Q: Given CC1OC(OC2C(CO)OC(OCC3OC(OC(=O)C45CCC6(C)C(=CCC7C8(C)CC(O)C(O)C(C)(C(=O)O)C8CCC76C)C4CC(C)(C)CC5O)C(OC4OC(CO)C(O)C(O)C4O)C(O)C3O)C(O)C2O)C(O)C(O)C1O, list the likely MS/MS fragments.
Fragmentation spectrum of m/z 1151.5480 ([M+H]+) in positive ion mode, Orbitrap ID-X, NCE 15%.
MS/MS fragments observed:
Mass	I(rel)
85.0280	12
127.0386	4
129.0542	30
145.0493	8
147.0651	18
163.0601	6
255.0866	13
273.0972	31
309.1184	100
325.1132	27
471.1718	8
473.3281	9
